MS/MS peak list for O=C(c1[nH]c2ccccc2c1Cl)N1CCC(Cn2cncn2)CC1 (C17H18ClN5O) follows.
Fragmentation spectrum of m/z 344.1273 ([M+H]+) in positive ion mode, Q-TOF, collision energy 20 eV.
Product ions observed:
small [<5%]: m/z 275.0950
medium [5-30%]: m/z 98.0969,193.1087,344.1278
large [>30%]: m/z 167.1295,178.0055
Ion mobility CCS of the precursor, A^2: 181.8
